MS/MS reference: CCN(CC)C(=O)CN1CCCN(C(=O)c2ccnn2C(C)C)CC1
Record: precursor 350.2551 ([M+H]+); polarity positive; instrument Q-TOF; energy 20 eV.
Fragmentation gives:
194.130 2
206.130 16
207.128 4
249.172 87
308.209 5
350.255 100
